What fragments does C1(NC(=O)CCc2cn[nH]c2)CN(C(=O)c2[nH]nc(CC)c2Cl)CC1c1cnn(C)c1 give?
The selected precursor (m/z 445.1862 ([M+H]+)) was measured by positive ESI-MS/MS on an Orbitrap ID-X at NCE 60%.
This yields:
FAINT (0-5%): 65.0386,124.0871 | MODERATE (5-30%): 68.0495,83.0604,92.0495,109.0761,121.0762,123.0918,138.1028,157.0165,198.0433 | INTENSE (30-100%): 81.0447,95.0604,133.0762,150.1028,175.0272
